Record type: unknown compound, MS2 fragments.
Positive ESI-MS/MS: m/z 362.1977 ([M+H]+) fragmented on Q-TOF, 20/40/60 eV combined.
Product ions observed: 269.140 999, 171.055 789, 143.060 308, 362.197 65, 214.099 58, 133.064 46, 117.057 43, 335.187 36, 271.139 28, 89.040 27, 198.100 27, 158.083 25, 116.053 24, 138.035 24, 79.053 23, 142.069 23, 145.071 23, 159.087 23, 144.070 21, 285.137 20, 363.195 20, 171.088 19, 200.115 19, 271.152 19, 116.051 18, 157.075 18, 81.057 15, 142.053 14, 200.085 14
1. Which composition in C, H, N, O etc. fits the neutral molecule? C21H23N5O
2. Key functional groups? amide, tertiary amine, benzene ring, pyridine, piperazine, imidazole
3. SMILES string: O=C(c1ccc(-n2ccnc2)cc1)N1CCN(CCc2ccncc2)CC1
